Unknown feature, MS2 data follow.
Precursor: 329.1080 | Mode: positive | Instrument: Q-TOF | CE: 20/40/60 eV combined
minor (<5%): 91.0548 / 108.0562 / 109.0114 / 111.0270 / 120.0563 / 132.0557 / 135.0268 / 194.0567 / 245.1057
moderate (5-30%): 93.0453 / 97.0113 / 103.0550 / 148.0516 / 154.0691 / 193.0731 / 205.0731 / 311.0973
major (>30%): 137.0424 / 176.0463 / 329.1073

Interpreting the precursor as [M+H]+ gives M = 329.1080 - 1.0073, i.e. 328.1007 Da.
At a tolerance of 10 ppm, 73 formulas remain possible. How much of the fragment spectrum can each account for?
C13H17FN4O3S +0.6 ppm, 95%
C9H16N10S2 +2.0 ppm, 60%
C8H18ClFN8OS +3.2 ppm, 92%
C16H16N4O2S +4.0 ppm, 96%
Looks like C16H16N4O2S is the answer: fragments fit, +4.0 ppm, RDBE 11.
Which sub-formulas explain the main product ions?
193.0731 C8H9N4O2+, loss of C8H8S
176.0463 C8H6N3O2+, loss of C8H11NS
154.0691 C8H12NS+, loss of C8H5N3O2
137.0424 C8H9S+, loss of C8H8N4O2
97.0113 C5H5S+, loss of C11H12N4O2
Annotation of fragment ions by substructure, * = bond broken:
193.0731 *N(*)C(=O)c1cnc2c(cnn2C)c1O
176.0463 *C(=O)c1cnc2c(cnn2C)c1O
154.0691 *N1CCCC1c1cccs1
137.0424 *CCCC(*)c1cccs1
This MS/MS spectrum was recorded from s1cccc1C1CCCN1C(=O)c1cnc2c(cnn2C)c1O, which has the formula C16H16N4O2S.
